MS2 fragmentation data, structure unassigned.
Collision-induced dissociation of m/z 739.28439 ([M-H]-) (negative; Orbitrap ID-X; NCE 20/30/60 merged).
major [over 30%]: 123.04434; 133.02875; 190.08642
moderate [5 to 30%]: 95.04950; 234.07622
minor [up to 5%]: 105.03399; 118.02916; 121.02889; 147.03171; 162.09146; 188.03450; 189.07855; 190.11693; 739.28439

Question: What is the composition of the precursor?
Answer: C37H47N4O8S2-
Question: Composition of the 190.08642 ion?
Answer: C11H12NO2-
Question: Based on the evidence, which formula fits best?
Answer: C37H48N4O8S2
Question: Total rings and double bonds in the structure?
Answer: 16
Question: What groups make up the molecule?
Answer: carboxylic acid; amide; phenol; aniline nitrogen; sulfonamide; thioether; benzene ring
Question: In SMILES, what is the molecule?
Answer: C(C)CCC1(CCCC)CN(c2ccccc2)c2cc(SC)c(OCC(=O)NC(C(=O)NC(CC)C(=O)O)c3ccc(O)cc3)cc2S(=O)(=O)N1
Question: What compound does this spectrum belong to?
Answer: Odevixibat
